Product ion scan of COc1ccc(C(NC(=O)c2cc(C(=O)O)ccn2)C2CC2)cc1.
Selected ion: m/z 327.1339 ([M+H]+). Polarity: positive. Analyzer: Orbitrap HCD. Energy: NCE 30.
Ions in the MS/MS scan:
161.096 100 C11H13O+
106.029 46 C6H4NO+
159.080 39 C11H11O+
281.129 34 C17H17N2O2+
167.045 30 C7H7N2O3+
131.086 27 C10H11+
158.096 26 C11H12N+
253.134 23 C16H17N2O+
135.044 16
236.107 13 C16H14NO+
91.054 9 C7H7+
129.070 9 C10H9+
309.124 9 C18H17N2O3+
177.091 7
147.080 7 C10H11O+
160.088 7 C11H12O+
223.099 6
119.049 5 C8H7O+
141.070 5 C11H9+
139.050 5 C6H7N2O2+
